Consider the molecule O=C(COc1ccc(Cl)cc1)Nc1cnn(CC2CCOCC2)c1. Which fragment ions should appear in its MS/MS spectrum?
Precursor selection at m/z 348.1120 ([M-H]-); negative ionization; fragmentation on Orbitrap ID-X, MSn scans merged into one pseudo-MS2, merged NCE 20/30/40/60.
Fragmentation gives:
<peaks>
(126.0116,16)
(126.9954,83) C6H4ClO-
(166.0302,5)
(166.9903,3) C8H4ClO2-
(177.0224,2)
(191.0255,48)
(263.0955,9)
(290.1061,100) C15H17ClN3O-
(348.1107,16) C17H19ClN3O3-
</peaks>
